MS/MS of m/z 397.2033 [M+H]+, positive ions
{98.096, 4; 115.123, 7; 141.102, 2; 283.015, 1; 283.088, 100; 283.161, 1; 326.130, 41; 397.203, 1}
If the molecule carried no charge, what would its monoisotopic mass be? 396.1962. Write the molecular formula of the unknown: C22H25FN4O2. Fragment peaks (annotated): 326.130 C18H17FN3O2+; 283.088 C16H12FN2O2+; 115.123 C6H15N2+; 98.096 C6H12N+. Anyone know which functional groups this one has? amide; lactam; tertiary amine; benzene ring; pyrrolidine; aryl fluoride. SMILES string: Cc1[nH]c(C=C2C(=O)Nc3ccc(F)cc32)c(C)c1C(=O)NCCN1CCCC1. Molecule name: Toceranib. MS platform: Orbitrap ID-X. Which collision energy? NCE 30%.
